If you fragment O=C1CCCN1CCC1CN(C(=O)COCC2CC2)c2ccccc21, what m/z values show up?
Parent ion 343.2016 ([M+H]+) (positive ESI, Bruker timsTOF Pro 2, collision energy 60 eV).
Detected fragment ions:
70.066:287 C4H8N+
91.055:190 C7H7+
98.060:615 C5H8NO+
106.065:302 C7H8N+
115.054:110 C9H7+
117.058:469 C8H7N+
118.065:865 C8H8N+
129.070:207 C10H9+
130.065:769 C9H8N+
131.073:999 C9H9N+
143.073:623 C10H9N+
144.081:463 C10H10N+
146.097:950 C10H12N+
156.081:257 C11H10N+
157.088:149
158.097:493 C11H12N+
CCS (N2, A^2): 178.0
